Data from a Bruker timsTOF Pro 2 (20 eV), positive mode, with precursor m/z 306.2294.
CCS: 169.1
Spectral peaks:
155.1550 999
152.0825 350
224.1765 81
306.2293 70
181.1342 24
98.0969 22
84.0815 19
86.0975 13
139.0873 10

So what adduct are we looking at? [M+H]+
Monoisotopic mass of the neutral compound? 305.2216
Best-fit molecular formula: C16H27N5O
Give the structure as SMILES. Cc1cnn(CCNC(=O)N2CCN(C3CC3)CC(C)C2)c1
